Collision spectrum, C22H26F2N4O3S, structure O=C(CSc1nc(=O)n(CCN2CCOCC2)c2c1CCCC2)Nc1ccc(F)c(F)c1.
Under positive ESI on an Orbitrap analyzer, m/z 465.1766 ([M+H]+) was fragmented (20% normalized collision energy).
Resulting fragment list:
114.0914 = 999; 336.1379 = 603; 378.1084 = 60; 465.1765 = 90
